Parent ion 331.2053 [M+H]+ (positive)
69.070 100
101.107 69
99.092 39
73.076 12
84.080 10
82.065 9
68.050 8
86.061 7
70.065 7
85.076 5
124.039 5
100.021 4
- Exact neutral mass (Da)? 330.1977
- Formulas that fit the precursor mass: C16H30N2O3S (+0.9 ppm), C12H29F2N4O2P (-4.8 ppm), C17H31O4P (+6.1 ppm), C16H27FN2O4 (+7.7 ppm), C12H26N8OS (+9.1 ppm); 21 CHNOPSFCl formulas within 10 ppm
- Elemental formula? C16H30N2O3S
- Main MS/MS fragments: 101.107 C5H13N2+; 99.092 C5H11N2+; 86.061 C4H8NO+; 84.080 C5H10N+; 82.065 C5H8N+; 70.065 C4H8N+; 69.070 C5H9+; 68.050 C4H6N+
- Name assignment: 1-{4-[(3-methylcyclohexyl)methanesulfonyl]-1,4-diazepan-1-yl}propan-1-one
- Deduced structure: CCC(=O)N1CCCN(S(=O)(=O)CC2CCCC(C)C2)CC1
- Instrument: Bruker timsTOF Pro 2
- Which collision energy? 60 eV
- CCS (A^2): 178.7
